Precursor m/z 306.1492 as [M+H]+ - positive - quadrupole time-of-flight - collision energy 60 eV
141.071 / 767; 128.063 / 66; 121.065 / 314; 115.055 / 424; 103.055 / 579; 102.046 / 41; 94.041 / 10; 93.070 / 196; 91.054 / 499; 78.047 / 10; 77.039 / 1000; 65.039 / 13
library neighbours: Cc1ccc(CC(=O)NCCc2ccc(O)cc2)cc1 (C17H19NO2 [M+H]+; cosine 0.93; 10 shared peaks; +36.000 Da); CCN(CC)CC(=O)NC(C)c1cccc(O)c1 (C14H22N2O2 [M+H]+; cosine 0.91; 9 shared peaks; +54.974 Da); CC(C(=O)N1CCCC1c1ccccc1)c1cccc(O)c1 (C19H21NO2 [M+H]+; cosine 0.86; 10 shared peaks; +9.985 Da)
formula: C20H19NO2
fragments: 141.071 C11H9+; 103.055 C8H7+; 77.039 C6H5+
groups: amide; phenol; benzene ring
smiles: O=C(Cc1cccc2ccccc12)NCCc1ccc(O)cc1
name: N-[2-(4-hydroxyphenyl)ethyl]-2-(naphthalen-1-yl)acetamide
